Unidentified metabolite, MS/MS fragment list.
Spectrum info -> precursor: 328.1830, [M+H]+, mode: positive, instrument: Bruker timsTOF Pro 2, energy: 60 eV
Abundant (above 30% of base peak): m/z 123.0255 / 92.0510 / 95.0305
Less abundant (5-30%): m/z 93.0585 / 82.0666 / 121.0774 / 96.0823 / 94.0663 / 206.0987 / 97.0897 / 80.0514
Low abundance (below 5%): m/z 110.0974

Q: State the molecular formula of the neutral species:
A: C19H22FN3O
Q: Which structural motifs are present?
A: amide, tertiary amine, benzene ring, pyridine, piperidine, aryl fluoride
Q: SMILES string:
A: C1(NC(=O)c2cccc(F)c2)CCN(Cc2ccccn2)CC1C
